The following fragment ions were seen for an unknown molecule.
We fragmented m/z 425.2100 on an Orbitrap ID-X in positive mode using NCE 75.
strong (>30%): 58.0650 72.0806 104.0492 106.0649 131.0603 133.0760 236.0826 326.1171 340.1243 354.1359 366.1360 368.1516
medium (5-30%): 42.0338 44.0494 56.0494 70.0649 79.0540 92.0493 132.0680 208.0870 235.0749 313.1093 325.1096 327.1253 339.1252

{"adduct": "[M+H]+", "precursor_ion": "C25H25N6O+", "formula": "C25H24N6O", "groups": "phenol, tertiary amine, aniline nitrogen, benzene ring, piperazine, imidazole", "smiles": "CN1CCN(c2ccc3nc(-c4ccc5nc(-c6ccc(O)cc6)[nH]c5c4)[nH]c3c2)CC1", "name": "Pibenzimol"}
